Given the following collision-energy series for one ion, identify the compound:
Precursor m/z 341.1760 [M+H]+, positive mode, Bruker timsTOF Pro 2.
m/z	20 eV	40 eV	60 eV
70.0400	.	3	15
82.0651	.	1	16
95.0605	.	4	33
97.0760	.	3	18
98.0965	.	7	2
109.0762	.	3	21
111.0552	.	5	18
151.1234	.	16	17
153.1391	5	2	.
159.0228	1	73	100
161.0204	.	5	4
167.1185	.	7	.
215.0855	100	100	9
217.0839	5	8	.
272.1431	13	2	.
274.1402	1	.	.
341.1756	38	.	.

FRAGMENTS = 272.1431 C12H22N3O2S+; 215.0855 C9H15N2O2S+; 151.1234 C9H15N2+; 109.0762 C6H9N2+; 97.0760 C5H9N2+; 95.0605 C5H7N2+; 70.0400 C2H4N3+
FORMULA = C14H24N6O2S
SMILES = Cc1nn(CC(C)C)c(C)c1S(=O)(=O)NC(C)Cn1cncn1
